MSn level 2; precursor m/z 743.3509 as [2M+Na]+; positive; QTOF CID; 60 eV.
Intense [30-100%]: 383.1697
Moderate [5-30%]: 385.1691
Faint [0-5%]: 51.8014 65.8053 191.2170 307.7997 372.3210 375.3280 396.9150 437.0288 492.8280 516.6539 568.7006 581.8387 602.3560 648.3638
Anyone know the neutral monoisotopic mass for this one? 360.1798. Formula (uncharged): C18H24N4O4. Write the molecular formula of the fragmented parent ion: C36H48N8NaO8+. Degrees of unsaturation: 9.
